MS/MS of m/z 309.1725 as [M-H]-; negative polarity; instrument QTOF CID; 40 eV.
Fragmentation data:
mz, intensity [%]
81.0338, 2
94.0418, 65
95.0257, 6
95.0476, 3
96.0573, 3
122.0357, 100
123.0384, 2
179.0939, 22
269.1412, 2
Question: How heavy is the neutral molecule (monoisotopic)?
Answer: 310.1794
Question: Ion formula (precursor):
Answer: C18H21N4O-
Question: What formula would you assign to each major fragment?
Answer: 179.0939 C8H11N4O-; 122.0357 C5H4N3O-; 94.0418 C4H4N3-
Question: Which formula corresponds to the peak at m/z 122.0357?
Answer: C5H4N3O-
Question: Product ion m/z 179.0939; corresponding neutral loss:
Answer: C10H10
Question: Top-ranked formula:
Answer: C18H22N4O
Question: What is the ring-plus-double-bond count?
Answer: 10
Question: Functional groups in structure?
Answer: amide, benzene ring
Question: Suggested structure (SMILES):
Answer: C1CCC(N(C(=O)CCc2nnc[nH]2)C2CC2)c2ccccc21
